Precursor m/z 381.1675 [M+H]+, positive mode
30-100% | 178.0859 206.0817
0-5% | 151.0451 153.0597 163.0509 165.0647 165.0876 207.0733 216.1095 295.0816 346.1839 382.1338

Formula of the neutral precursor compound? C19H20N6O3. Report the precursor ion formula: C19H21N6O3+. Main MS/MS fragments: 206.0817 C11H12NO3+; 178.0859 C10H12NO2+; 165.0647 C8H9N2O2+. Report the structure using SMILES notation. Cn1nnnc1-c1cccc(NC(=O)C2CCCCN2C(=O)c2ccco2)c1. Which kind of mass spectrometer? Bruker timsTOF Pro 2. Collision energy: 20 eV. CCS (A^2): 183.5.
